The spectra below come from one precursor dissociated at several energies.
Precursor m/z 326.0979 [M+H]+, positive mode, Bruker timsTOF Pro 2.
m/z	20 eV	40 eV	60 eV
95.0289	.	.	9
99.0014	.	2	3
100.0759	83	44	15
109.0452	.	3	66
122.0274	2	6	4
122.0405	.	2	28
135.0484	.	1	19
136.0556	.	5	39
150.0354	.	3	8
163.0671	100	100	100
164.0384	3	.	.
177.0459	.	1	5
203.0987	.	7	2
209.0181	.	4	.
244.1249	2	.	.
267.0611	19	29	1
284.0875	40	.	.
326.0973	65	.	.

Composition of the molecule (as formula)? C14H16FN3O3S
Name: N-(3-{[1-(3-fluorophenyl)-1H-imidazol-2-yl]sulfonyl}propyl)acetamide
Molecular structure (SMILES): CC(=O)NCCCS(=O)(=O)c1nccn1-c1cccc(F)c1
